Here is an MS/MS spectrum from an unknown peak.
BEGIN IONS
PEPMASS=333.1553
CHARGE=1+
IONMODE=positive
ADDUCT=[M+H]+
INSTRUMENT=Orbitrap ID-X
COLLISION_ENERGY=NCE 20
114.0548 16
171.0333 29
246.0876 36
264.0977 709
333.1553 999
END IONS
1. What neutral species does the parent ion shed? C4H9NO (morpholine) to 246.0876
2. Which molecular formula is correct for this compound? C16H20N4O4
3. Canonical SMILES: CCOC(=O)c1c(C)nc2cc(C(=O)N3CCOCC3)nn2c1C
4. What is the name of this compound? ethyl 5,7-dimethyl-2-(4-morpholinylcarbonyl)pyrazolo[1,5-a]pyrimidine-6-carboxylate
